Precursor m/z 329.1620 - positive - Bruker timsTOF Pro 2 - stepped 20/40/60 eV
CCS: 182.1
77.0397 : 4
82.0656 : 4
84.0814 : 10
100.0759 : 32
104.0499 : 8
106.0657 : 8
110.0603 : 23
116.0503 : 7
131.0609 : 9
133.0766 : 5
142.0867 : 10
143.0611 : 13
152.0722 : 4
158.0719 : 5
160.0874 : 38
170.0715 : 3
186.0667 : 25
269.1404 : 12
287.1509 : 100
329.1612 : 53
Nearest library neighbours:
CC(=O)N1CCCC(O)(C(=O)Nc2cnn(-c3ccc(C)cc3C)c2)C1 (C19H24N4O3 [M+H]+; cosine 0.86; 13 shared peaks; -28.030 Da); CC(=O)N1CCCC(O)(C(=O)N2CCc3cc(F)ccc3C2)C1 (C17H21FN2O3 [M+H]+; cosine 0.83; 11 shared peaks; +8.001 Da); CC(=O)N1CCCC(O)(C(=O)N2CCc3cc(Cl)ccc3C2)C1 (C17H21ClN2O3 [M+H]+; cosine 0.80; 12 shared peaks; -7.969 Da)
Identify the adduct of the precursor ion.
[M+H]+
What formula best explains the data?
C17H20N4O3
Identify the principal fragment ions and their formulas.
287.1509 C15H19N4O2+, 160.0874 C9H10N3+, 100.0759 C5H10NO+
Loss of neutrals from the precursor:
C2H2O (ketene) to 287.1509
Substructure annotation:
amide, alcohol, benzene ring, piperidine, pyrazole
Can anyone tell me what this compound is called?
1-acetyl-3-hydroxy-N-(1-phenyl-1H-pyrazol-4-yl)piperidine-3-carboxamide
Structure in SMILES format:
CC(=O)N1CCCC(O)(C(=O)Nc2cnn(-c3ccccc3)c2)C1
